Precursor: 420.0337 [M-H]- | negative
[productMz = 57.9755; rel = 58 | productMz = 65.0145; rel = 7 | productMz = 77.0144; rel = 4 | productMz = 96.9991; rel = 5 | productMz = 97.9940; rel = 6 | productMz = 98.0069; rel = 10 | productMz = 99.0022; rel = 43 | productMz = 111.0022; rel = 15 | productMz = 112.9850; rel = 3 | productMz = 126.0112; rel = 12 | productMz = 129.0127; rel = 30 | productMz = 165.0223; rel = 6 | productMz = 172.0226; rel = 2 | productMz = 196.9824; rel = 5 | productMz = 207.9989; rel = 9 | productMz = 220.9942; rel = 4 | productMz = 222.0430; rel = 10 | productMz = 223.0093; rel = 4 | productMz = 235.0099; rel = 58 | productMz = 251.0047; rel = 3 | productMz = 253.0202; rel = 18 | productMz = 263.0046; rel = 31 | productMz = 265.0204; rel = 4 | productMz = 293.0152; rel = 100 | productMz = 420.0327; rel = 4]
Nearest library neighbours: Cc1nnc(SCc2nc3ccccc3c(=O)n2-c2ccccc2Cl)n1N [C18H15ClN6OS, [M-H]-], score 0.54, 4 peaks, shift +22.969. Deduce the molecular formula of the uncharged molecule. C19H17Cl2N3O2S. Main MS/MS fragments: 293.0152 C13H10ClN2O2S-, 235.0099 C11H8ClN2S-, 57.9755 CNS-. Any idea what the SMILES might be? O=C(CSc1ncc(CO)n1Cc1ccc(Cl)cc1)Nc1cccc(Cl)c1. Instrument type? Orbitrap ID-X, MSn scans merged into one pseudo-MS2. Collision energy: merged NCE 20/30/40/60.
